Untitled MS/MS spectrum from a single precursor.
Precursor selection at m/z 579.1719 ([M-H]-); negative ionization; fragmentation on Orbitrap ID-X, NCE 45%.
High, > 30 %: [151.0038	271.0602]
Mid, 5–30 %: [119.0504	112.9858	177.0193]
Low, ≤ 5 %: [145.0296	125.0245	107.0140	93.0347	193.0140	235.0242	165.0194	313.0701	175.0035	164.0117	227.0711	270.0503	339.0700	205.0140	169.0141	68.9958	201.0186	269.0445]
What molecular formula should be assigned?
C27H32O14
What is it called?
Naringenin-7-O-rutinoside
Write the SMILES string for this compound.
CC1OC(OCC2OC(Oc3cc(O)c4c(c3)OC(c3ccc(O)cc3)CC4=O)C(O)C(O)C2O)C(O)C(O)C1O
Source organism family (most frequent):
Rutaceae
